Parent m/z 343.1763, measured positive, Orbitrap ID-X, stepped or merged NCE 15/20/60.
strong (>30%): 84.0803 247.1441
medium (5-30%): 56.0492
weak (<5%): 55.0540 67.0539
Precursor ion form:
[M+H]+
What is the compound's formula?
C18H22N4O3
Annotation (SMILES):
CCOc1ccc(NC(=O)N2CCCC(Oc3ncccn3)C2)cc1
Give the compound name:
N-(4-ethoxyphenyl)-3-(pyrimidin-2-yloxy)piperidine-1-carboxamide
